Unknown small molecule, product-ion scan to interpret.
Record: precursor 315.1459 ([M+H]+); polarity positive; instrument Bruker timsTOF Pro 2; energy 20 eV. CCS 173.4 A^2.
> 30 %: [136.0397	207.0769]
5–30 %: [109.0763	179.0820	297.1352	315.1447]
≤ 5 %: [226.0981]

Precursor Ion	C16H19N4O3+
Fragments	297.1352 C16H17N4O2+, 207.0769 C10H11N2O3+, 179.0820 C9H11N2O2+, 136.0397 C7H6NO2+, 109.0763 C6H9N2+
Formula	C16H18N4O3
Rdbe	10
Smiles	COc1ncccc1C(=O)N(C)CC(=O)Nc1cccc(C)n1
